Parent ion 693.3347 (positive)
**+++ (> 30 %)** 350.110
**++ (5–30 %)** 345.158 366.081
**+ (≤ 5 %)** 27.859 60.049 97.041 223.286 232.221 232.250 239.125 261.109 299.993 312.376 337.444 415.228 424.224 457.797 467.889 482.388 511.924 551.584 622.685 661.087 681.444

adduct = [2M+Na]+
formula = C19H21N5O
smiles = CC(C)c1ccccc1N(C)C(=O)Cc1ccc(-n2cnnn2)cc1
instrument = Bruker timsTOF Pro 2
collision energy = 20 eV
ccs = 235.1
